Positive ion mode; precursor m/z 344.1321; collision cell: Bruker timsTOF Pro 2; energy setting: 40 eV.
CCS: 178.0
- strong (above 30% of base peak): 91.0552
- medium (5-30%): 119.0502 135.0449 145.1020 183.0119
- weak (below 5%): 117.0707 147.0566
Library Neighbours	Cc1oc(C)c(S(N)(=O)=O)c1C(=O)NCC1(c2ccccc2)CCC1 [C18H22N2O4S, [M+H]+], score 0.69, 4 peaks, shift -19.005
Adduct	[M+H]+
Formula	C19H21NO3S
Fragments	183.0119 C8H7O3S+, 145.1020 C11H13+, 119.0502 C8H7O+, 117.0707 C9H9+, 91.0552 C7H7+
Diagnostic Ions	91.0552 = benzyl/tropylium
Smiles	O=S(=O)(NCC1(c2ccccc2)CCC1)c1ccc2c(c1)CCO2
